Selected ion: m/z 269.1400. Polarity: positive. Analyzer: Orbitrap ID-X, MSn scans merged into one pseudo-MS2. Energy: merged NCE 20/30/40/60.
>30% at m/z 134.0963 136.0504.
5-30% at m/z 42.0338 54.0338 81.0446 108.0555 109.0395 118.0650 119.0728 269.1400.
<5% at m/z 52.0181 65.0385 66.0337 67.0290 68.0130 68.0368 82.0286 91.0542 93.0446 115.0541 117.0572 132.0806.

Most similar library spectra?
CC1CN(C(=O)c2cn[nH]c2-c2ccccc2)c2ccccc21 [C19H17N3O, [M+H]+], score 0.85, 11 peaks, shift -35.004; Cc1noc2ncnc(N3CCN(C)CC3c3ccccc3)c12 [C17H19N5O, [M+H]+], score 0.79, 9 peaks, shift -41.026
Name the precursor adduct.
[M+H]+
Which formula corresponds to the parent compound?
C15H16N4O
Which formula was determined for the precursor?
C15H17N4O+
Any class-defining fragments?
91.0542 = benzyl/tropylium
Can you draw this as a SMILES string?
Cc1ccc2c(c1)CCN2C(=O)Nc1cnc(C)nc1
